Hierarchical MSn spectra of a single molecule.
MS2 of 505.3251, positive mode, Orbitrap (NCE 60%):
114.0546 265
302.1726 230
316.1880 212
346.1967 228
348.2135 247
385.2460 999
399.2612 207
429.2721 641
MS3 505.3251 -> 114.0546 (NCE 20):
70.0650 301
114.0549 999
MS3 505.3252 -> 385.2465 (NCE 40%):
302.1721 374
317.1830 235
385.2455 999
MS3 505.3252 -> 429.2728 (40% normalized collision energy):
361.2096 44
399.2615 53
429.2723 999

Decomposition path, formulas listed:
C24H41N8O4+ -(C5H12O3)-> C19H29N8O+
C24H41N8O4+ -(C3H8O2)-> C21H33N8O2+
1. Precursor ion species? [M+H]+
2. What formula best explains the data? C24H40N8O4
3. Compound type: Organonitrogen compounds / Amines
4. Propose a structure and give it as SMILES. C1CCCN(c2nc(N(CCO)CCO)nc3c(N4CCCCC4)nc(N(CCO)CCO)nc23)C1
5. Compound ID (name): dipyridamole
